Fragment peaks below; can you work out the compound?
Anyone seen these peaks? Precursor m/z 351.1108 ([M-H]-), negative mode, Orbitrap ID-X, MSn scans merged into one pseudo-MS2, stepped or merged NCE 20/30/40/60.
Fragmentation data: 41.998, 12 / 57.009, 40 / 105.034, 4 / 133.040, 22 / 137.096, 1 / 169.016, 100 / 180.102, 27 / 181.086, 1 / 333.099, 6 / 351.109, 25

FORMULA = C17H21ClN2O4
GROUPS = carboxylic acid; amide; benzene ring; aryl chloride
SMILES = CC1(C(=O)O)CCC(C(=O)NNC(=O)c2ccccc2Cl)C1(C)C
